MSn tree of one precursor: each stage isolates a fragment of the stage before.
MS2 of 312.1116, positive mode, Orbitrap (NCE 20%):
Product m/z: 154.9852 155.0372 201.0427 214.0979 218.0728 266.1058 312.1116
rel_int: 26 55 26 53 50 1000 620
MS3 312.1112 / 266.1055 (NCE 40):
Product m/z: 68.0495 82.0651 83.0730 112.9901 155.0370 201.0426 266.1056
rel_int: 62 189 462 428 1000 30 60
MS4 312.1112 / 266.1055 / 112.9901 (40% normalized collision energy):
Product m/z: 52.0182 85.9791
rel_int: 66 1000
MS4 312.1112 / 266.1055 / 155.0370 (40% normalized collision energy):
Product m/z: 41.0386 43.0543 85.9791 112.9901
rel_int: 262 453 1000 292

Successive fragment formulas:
C14H19ClN3O3+, minus CH2O2 gives C13H17ClN3O+, minus C9H15NO gives C4H2ClN2+
C14H19ClN3O3+, minus CH2O2 gives C13H17ClN3O+, minus C6H9NO gives C7H8ClN2+
adduct: [M+H]+
formula: C14H18ClN3O3
smiles: CC(C)c1ncc(Cl)c(C(=O)N2CCC(C)(C(=O)O)C2)n1
